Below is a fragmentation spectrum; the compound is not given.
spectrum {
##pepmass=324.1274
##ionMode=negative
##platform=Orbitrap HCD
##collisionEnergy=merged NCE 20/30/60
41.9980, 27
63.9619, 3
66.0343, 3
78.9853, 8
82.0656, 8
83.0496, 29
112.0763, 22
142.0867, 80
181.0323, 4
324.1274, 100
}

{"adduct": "[M-H]-", "formula": "C16H23NO4S", "smiles": "Cc1ccc(CNC(=O)C2(C(C)C)COC2)cc1S(C)(=O)=O"}
